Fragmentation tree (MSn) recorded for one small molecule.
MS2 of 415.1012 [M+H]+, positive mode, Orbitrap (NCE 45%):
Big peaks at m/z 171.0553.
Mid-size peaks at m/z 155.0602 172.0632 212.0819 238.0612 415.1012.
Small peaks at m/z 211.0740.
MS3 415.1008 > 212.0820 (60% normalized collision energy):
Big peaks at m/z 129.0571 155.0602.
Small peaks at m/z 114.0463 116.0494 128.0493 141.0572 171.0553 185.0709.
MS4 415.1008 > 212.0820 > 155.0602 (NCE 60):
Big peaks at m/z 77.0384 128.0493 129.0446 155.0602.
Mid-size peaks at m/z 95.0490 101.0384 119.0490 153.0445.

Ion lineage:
C20H14F3N4O3+ -(C8H4F3NO2)-> C12H10N3O+ -(C2H3NO)-> C10H7N2+
1. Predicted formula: C20H13F3N4O3
2. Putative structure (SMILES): O=C(Cc1nnc(-c2ccc3ncccc3c2)o1)Nc1ccc(OC(F)(F)F)cc1
